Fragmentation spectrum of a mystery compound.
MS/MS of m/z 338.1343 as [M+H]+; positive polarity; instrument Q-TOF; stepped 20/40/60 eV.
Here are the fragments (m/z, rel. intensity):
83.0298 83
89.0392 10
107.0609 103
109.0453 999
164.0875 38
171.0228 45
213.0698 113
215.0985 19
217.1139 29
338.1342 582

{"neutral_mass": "337.1260", "precursor_ion": "C16H21FN3O2S+", "fragments": "213.0698 C9H13N2O2S+; 109.0453 C7H6F+; 107.0609 C6H7N2+", "diagnostic_ions": "109.0453 = fluorobenzyl", "formula": "C16H20FN3O2S", "rdbe": "8", "groups": "tertiary amine, benzene ring, pyrazole, aryl fluoride", "smiles": "Cn1cc(C2CS(=O)(=O)CCCN2Cc2ccccc2F)cn1"}
